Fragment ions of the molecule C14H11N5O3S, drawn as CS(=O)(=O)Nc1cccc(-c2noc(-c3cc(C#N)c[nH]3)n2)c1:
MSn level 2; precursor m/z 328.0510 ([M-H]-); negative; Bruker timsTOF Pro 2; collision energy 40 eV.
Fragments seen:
77.0136:8 115.0295:11[C7H3N2-] 116.0250:23[C6H2N3-] 131.0487:17 132.0201:56[C6H2N3O-] 205.0519:20[C12H5N4-] 222.0542:6 249.0658:100[C13H7N5O-]
CCS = 190.3
